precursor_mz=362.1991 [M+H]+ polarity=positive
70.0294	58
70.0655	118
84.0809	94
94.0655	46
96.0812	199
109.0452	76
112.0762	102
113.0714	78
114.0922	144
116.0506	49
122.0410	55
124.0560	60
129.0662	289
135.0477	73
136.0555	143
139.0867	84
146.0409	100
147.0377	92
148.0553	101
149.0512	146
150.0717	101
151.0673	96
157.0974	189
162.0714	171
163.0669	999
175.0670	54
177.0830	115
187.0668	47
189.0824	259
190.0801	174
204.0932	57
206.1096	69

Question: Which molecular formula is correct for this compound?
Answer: C18H24FN5O2
Question: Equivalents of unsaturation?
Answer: 9
Question: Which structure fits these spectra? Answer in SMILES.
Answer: N#Cc1c(F)cccc1N1CCN(C(=O)NCC2CNCCCO2)CC1
Question: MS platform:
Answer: Bruker timsTOF Pro 2
Question: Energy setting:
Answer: 60 eV
Question: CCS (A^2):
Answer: 179.3
